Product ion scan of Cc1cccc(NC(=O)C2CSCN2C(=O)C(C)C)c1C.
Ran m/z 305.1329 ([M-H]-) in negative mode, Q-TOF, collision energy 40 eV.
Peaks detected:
189.103 / 1.00 C11H13N2O-
120.081 / 0.82 C8H10N-
112.076 / 0.43 C6H10NO-
84.975 / 0.42 C3HOS-
206.064 / 0.32 C11H12NOS-
85.066 / 0.12 C5H9O-
126.055 / 0.11 C6H8NO2-
190.124 / 0.10
130.033 / 0.08 C5H8NOS-
171.092 / 0.05 C11H11N2-
103.022 / 0.04 C4H7OS-
172.113 / 0.03
68.013 / 0.03 C3H2NO-
138.056 / 0.03 C7H8NO2-
175.087 / 0.02 C10H11N2O-
Collision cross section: 184.8
